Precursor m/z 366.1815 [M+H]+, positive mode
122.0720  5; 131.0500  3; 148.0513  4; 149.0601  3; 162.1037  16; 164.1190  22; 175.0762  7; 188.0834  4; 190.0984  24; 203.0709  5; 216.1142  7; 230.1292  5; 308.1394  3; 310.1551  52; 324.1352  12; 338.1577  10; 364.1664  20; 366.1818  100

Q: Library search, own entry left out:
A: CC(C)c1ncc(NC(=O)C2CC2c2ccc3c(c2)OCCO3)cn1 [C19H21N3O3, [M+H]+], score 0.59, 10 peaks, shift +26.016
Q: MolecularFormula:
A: C21H23N3O3
Q: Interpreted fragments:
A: 310.1551 C18H20N3O2+, 190.0984 C10H12N3O+, 164.1190 C9H14N3+
Q: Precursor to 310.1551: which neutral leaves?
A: C3H4O
Q: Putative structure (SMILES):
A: O=C(Nc1ccc(N2CCCC2)nc1)C1CC1c1ccc2c(c1)OCCO2
Q: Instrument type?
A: Bruker timsTOF Pro 2
Q: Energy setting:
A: 40 eV
Q: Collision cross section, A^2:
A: 204.3
